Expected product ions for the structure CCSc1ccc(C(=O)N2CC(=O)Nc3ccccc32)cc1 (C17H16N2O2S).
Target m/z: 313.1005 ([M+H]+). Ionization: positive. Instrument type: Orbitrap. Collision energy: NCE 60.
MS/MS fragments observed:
[
	[58.9947,4.6] C2H3S+
	[103.0538,4.0]
	[109.0103,6.7] C6H5S+
	[137.0052,37.9] C7H5OS+
	[137.0417,6.5] C8H9S+
	[143.0600,3.7]
	[145.0757,3.8]
	[155.0519,3.7]
	[157.0759,4.3]
	[165.0367,100.0] C9H9OS+
	[171.0916,48.0]
	[172.0993,21.1]
]
